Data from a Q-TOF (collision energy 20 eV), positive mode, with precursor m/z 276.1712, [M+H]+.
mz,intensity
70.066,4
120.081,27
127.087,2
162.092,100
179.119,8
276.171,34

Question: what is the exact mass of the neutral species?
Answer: 275.1634
Question: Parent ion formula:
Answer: C15H22N3O2+
Question: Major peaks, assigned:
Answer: 179.119 C10H15N2O+; 162.092 C10H12NO+; 120.081 C8H10N+; 70.066 C4H8N+
Question: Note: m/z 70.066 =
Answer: C4H8N+
Question: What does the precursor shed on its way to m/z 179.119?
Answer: C5H7NO
Question: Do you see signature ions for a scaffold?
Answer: 70.066 = pyrrolinium (proline/pyrrolidine immonium)
Question: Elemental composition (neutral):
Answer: C15H21N3O2
Question: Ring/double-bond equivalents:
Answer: 7
Question: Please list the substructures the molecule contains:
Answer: amide; secondary amine; benzene ring; pyrrolidine
Question: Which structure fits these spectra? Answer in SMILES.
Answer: c1cc(CNC(=O)C2CCCN2)ccc1N(C)C(C)=O
